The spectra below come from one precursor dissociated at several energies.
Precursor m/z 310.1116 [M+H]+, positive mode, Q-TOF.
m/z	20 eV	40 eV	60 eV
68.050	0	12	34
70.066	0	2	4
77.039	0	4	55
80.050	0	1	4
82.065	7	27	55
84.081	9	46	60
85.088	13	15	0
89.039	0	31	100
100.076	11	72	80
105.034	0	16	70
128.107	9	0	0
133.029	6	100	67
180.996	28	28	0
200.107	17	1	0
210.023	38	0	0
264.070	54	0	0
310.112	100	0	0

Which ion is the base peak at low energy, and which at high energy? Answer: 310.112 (C15H20NO4S+) and 89.039 (C7H5+), respectively.
FRAGMENTS	264.070 C13H14NO3S+; 210.023 C9H8NO3S+; 180.996 C8H5O3S+; 100.076 C5H10NO+; 89.039 C7H5+; 85.088 C5H11N+; 84.081 C5H10N+; 82.065 C5H8N+
FORMULA	C15H19NO4S
SMILES	CCOC1CCN(S(=O)(=O)c2cc3ccccc3o2)CC1
NAME	1-(1-benzofuran-2-sulfonyl)-4-ethoxypiperidine
